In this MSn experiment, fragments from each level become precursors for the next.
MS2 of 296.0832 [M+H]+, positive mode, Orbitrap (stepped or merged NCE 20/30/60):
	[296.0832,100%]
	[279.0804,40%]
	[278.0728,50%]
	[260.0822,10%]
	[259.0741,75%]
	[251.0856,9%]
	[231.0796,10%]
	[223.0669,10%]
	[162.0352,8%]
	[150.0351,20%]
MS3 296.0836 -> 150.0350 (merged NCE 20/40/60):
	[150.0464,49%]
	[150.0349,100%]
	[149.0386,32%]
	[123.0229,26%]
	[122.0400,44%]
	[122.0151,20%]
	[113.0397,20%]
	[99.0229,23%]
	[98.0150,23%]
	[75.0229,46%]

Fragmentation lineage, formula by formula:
C16H11FN3O2+ -(C8H6N2O)-> C8H5FNO+
Elemental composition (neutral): C16H10FN3O2
Write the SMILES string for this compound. c1cccc2[nH]c(-c3c(O)[nH]c4ccc(F)cc34)c(N=O)c12
Identity: 5'-fluoroindirubinoxime
